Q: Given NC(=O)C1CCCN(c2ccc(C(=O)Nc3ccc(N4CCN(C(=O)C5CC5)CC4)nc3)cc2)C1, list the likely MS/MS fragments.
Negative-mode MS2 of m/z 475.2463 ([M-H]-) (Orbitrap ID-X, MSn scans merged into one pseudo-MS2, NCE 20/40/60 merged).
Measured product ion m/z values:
ProductMz Int.
41.9982 19.9
84.0455 3.3
92.0503 3.7
98.0609 2.3
110.0610 4.0
112.0769 12.6
133.0407 3.0
160.0516 14.7
245.1407 9.0
263.0938 2.7
265.1093 2.8
319.1564 6.1
321.1738 2.4
362.1627 7.0
376.1781 17.0
432.2421 2.4
475.2464 100.0
